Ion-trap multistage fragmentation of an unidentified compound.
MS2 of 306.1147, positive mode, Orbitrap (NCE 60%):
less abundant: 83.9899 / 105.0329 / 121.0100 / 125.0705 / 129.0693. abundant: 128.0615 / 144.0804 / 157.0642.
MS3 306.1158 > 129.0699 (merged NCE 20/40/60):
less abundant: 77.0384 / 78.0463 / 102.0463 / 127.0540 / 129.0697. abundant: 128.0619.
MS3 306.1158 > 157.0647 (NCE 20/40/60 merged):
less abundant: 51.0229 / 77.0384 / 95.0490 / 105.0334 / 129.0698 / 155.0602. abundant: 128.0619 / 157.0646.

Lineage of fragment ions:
C16H20NO3S+ -(C6H11NO3S)-> C10H9+
C16H20NO3S+ -(C5H11NO2S)-> C11H9O+
Adduct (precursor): [M+H]+. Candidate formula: C16H19NO3S. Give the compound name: N-[(5-phenylfuran-2-yl)methyl]methionine. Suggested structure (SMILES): S(C)CCC(NCc1ccc(-c2ccccc2)o1)C(=O)O.
